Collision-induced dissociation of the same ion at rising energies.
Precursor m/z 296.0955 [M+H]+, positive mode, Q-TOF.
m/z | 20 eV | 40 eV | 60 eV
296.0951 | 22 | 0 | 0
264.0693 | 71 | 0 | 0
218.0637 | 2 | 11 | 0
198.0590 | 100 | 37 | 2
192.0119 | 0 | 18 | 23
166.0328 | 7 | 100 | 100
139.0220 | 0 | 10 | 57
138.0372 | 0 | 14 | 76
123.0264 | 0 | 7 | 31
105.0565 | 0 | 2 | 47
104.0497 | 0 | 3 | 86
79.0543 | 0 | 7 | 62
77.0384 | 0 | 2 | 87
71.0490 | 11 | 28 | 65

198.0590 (C9H12NO2S+) is most intense at low collision energy but is overtaken by 166.0328 (C8H8NOS+) at high collision energy.
{"fragments": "264.0693 C13H14NO3S+, 218.0637 C12H12NOS+, 198.0590 C9H12NO2S+, 192.0119 C9H6NO2S+, 166.0328 C8H8NOS+, 139.0220 C7H7OS+, 138.0372 C7H8NS+, 123.0264 C7H7S+", "formula": "C14H17NO4S", "smiles": "COC(=O)c1c(NC(=O)C2CCCO2)sc2c1CCC2"}
